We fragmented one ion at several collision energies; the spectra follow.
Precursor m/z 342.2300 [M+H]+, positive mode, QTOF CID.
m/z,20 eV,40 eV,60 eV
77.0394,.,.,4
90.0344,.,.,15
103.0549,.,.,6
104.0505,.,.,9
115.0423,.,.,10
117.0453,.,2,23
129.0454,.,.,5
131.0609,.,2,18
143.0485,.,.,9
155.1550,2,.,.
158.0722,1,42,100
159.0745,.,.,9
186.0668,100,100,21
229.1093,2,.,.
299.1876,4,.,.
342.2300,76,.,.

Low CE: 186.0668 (C10H8N3O+) most intense. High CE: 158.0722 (C9H8N3+) most intense.
FRAGMENTS	186.0668 C10H8N3O+; 158.0722 C9H8N3+; 90.0344 C6H4N+
FORMULA	C19H27N5O
SMILES	n1c(-c2ccc(C(=O)N3CCN(CCC(C)C)CC3)cc2)ncn1C
